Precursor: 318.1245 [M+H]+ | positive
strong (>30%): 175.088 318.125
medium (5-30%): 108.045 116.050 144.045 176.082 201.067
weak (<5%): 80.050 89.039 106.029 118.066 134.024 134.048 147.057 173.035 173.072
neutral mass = 317.1164
formula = C19H15N3O2
groups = amide; benzene ring; indole
smiles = O=C(Nc1ccc2oc(C3CC3)nc2c1)c1c[nH]c2ccccc12
instrument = Bruker timsTOF Pro 2
collision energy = 20/40/60 eV combined
ccs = 183.4
